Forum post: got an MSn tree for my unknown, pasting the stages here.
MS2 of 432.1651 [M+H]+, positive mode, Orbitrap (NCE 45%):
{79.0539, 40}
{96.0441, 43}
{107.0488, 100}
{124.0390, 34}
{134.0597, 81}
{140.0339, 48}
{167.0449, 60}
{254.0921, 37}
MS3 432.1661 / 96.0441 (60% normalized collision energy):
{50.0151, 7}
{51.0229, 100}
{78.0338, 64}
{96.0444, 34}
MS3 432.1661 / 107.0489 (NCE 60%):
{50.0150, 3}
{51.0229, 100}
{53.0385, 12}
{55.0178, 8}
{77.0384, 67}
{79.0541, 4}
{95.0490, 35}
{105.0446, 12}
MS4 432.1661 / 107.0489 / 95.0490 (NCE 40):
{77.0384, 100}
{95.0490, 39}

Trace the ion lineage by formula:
C23H22N5O4+, minus C16H15N5O3 gives C7H7O+, minus C gives C6H7O+
1. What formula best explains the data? C23H21N5O4
2. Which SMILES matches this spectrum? COc1ccccc1C=NNC(=O)c1cccc(C(=O)NN=Cc2ccccc2OC)n1
